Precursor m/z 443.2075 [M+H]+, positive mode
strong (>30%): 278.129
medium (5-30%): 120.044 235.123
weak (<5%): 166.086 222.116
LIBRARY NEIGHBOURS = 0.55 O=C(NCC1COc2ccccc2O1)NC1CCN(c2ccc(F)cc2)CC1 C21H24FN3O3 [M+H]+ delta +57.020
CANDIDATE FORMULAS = C26H26N4O3 (-0.6 ppm), C23H30ClF3N2O (+0.8 ppm), C21H27ClN8O (+1.3 ppm), C13H31ClN10O3S (+2.8 ppm); 79 CHNOPSFCl formulas within 5 ppm
FORMULA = C26H26N4O3
FRAGMENTS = 278.129 C17H16N3O+, 235.123 C16H15N2+, 120.044 C7H6NO+
SMILES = CCOC(=O)c1ccccc1NC(=O)NCC(c1cccnc1)c1cn(C)c2ccccc12
NAME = ETHYL 2-({[2-(1-METHYL-1H-INDOL-3-YL)-2-(PYRIDIN-3-YL)ETHYL]CARBAMOYL}AMINO)BENZOATE
INSTRUMENT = Orbitrap ID-X
COLLISION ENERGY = NCE 30%
